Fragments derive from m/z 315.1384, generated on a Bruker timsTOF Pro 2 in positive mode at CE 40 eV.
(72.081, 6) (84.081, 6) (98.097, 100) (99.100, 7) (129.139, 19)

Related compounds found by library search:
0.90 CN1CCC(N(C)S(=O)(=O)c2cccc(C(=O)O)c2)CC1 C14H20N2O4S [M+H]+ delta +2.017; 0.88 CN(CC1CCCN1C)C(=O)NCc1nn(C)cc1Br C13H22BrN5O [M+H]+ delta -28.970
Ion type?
[M+H]+
Which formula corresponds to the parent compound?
C14H22N2O4S
For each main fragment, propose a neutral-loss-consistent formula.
129.139 C7H17N2+, 98.097 C6H12N+, 84.081 C5H10N+, 72.081 C4H10N+
Q: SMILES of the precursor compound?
COc1cccc(O)c1S(=O)(=O)N(C)CCN1CCCC1
